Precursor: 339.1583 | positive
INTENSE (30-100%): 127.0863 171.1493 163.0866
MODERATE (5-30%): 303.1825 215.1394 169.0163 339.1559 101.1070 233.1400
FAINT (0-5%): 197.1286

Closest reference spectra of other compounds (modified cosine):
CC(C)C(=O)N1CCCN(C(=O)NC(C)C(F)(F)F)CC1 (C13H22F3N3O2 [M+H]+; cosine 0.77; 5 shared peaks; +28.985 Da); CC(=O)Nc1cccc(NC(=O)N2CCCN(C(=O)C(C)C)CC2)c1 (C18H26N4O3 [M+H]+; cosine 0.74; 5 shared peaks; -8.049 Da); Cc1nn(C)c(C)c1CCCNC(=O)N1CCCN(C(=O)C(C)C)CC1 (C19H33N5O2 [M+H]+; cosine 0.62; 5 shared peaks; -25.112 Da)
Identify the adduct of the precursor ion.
[M+H]+
Formula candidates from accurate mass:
C16H23ClN4O2 (+0.2 ppm), C16H31ClOS2 (+1.6 ppm), C21H22O4 (-2.3 ppm), C8H21F3N6O5 (-4.5 ppm); 29 CHNOPSFCl formulas within 5 ppm
Q: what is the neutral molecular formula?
C16H23ClN4O2
Fragmentation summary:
303.1825 C16H23N4O2+, 171.1493 C9H19N2O+, 169.0163 C7H6ClN2O+, 163.0866 C9H11N2O+, 127.0863 C6H11N2O+
What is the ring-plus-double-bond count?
7
SMILES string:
Cc1c(Cl)cncc1NC(=O)N1CCCN(C(=O)C(C)C)CC1
Instrument:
Orbitrap ID-X
Energy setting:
NCE 20%
